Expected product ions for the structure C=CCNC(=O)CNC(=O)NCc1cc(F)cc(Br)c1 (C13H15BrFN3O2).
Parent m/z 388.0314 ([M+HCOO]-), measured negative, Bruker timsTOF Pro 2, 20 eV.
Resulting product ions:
strong (>30%): 113.071 284.968 342.026
medium (5-30%): 139.051 227.947
